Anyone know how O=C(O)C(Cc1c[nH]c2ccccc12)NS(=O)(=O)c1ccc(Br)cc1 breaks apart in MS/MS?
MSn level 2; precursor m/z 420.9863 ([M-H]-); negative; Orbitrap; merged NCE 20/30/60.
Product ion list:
# W, 0-5%
96.9286
# M, 5-30%
142.0651 / 170.9438 / 186.0546 / 233.9212 / 420.9841
# S, 30-100%
78.9181 / 218.9103
